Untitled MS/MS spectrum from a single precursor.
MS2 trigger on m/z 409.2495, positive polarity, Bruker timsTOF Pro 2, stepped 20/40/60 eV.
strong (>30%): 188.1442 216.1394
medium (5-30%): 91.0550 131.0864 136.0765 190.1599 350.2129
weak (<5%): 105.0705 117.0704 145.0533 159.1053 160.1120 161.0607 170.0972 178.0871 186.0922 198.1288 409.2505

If [M+H]+ is correct, the neutral compound is 409.2495 - 1.0073 = 408.2422 Da.
Formula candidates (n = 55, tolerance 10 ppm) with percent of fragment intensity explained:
C18H32N8OS +0.6 ppm, 98%
C25H32N2O3 +2.3 ppm, 99%
C20H33ClN6O +4.4 ppm, 99%
C19H33N6O2P +4.8 ppm, 99%
C18H29FN8O2 +6.1 ppm, 99%
Result: C25H32N2O3 (+2.3 ppm, RDBE 11). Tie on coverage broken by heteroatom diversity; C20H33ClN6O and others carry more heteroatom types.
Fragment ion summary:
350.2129 C23H28NO2+, loss of C2H5NO
216.1394 C14H18NO+, loss of C11H15NO2
190.1599 C13H20N+, loss of C12H13NO3
188.1442 C13H18N+, loss of C12H15NO3
91.0550 C7H7+, loss of C18H26N2O3; benzyl/tropylium
Likely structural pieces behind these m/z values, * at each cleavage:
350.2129 *C(CC(=O)N1CCCC1C(CC)c1ccccc1)c1ccc(OC)cc1
216.1394 *C(=O)N1CCCC1C(CC)c1ccccc1
190.1599 *N1CCCC1C(CC)c1ccccc1
188.1442 *N1CCCC1C(CC)c1ccccc1
We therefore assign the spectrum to CCC(c1ccccc1)C1CCCN1C(=O)CC(NC(C)=O)c1ccc(OC)cc1, a compound of formula C25H32N2O3.
